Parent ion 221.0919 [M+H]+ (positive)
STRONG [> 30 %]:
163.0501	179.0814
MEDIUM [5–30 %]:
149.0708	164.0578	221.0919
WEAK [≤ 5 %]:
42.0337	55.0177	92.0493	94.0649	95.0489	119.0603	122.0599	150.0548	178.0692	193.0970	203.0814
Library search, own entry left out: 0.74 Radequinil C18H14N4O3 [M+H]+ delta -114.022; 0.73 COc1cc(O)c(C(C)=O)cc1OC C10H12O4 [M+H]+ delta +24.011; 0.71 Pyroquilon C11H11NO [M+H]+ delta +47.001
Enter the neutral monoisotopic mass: 220.0848
Proposed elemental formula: C11H12N2O3
Structure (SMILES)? CN1CCC(=O)Nc2cc(C(=O)O)ccc21
MS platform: Orbitrap ID-X
CE: NCE 20/30/60 merged
